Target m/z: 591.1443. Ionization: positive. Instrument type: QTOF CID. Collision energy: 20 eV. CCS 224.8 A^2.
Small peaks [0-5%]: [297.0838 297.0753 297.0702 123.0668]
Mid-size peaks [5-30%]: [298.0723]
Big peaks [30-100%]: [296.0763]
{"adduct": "[2M+H]+", "formula": "C14H14FNO3S", "precursor_ion": "C28H29F2N2O6S2+"}
